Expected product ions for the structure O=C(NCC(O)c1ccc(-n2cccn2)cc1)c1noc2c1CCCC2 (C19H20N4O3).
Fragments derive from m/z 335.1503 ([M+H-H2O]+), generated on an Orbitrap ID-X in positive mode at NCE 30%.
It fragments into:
30-100%: 157.076 [C10H9N2+] | 5-30%: 122.060 [C7H8NO+] / 168.066 / 186.103 [C11H12N3+] / 212.082 [C12H10N3O+] / 124.076 [C7H10NO+] / 150.055 [C8H8NO2+] / 184.087 [C11H10N3+] | 0-5%: 335.151 [C19H19N4O2+] / 290.129 / 178.074 [C9H10N2O2+] / 171.092 [C11H11N2+] / 185.095 / 96.081 [C6H10N+] / 169.076 [C11H9N2+] / 158.084 [C10H10N2+]
